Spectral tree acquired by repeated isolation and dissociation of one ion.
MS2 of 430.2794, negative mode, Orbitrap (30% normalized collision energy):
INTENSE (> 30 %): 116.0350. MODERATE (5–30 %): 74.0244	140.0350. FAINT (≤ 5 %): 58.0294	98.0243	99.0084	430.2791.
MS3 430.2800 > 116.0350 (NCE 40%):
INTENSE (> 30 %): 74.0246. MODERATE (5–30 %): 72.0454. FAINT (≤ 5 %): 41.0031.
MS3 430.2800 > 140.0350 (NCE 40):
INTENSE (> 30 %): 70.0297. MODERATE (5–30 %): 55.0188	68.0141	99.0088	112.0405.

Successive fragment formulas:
C22H40NO7- -(C18H34O4)-> C4H6NO3-
C22H40NO7- -(C16H34O4)-> C6H6NO3-
adduct: [M-H]-
formula: C22H41NO7
class: Ceramides
np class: Fatty acids / Sphingolipids
name: Sphingofungin D
smiles: CCCCCCC(O)CCCCCCC=CC(O)C(O)C(O)C(NC(C)=O)C(=O)O
